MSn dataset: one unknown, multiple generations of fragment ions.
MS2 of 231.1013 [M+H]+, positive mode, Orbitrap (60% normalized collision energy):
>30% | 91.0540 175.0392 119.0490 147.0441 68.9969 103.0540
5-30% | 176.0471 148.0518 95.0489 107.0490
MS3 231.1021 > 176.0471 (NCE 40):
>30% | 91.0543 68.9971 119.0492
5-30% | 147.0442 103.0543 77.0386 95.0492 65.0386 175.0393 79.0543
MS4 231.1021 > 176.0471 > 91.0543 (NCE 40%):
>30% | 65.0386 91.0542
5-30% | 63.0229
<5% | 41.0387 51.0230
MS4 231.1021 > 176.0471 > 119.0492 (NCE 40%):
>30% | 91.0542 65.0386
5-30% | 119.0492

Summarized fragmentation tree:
C14H15O3+ -(C4H7)-> C10H8O3+ -(C2HO2)-> C8H7O+
{"formula": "C14H14O3", "class": "Coumarins and derivatives / Hydroxycoumarins", "np_class": "Shikimates and Phenylpropanoids / Coumarins / Simple coumarins", "smiles": "CC(C)=CCc1cc2ccc(=O)oc2cc1O", "name": "Demethylsuberosin"}
